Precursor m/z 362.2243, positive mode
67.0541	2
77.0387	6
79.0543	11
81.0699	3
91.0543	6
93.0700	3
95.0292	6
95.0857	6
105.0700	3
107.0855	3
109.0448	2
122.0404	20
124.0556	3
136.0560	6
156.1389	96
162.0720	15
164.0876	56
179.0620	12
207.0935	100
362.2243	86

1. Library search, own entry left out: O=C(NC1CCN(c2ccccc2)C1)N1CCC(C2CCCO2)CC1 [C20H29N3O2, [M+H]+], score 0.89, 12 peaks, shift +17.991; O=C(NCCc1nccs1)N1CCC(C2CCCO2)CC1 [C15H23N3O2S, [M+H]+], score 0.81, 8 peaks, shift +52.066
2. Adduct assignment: [M+H]+
3. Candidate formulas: C20H28FN3O2 (+1.3 ppm), C17H32ClF4N (+3.0 ppm), C18H33FNO3P (-3.3 ppm), C19H33ClFNO2 (-3.8 ppm), C23H27N3O (+4.5 ppm); 30 CHNOPSFCl formulas within 10 ppm
4. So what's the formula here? C20H28FN3O2
5. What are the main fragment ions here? 207.0935 C11H12FN2O+; 179.0620 C9H8FN2O+; 164.0876 C10H11FN+; 162.0720 C10H9FN+; 156.1389 C9H18NO+; 136.0560 C8H7FN+; 122.0404 C7H5FN+; 79.0543 C6H7+
6. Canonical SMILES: COCC1(C2CCC2)CN(C(=O)NC2CCN(c3ccc(F)cc3)C2)C1
7. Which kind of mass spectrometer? Bruker timsTOF Pro 2
8. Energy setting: stepped 20/40/60 eV
9. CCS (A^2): 192.7
